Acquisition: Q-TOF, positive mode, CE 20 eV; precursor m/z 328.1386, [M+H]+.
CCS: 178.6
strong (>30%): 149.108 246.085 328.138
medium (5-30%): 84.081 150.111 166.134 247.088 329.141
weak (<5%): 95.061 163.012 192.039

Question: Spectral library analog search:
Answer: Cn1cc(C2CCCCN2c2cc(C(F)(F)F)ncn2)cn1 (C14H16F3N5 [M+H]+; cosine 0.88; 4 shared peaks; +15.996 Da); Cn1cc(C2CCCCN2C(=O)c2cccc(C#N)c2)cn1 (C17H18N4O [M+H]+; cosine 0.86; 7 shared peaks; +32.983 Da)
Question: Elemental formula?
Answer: C14H16F3N5O
Question: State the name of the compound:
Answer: 2-(1-methyl-1H-pyrazol-4-yl)-1-[3-(trifluoromethyl)-1H-pyrazole-5-carbonyl]piperidine
Question: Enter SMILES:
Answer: Cn1cc(C2CCCCN2C(=O)c2cc(C(F)(F)F)n[nH]2)cn1
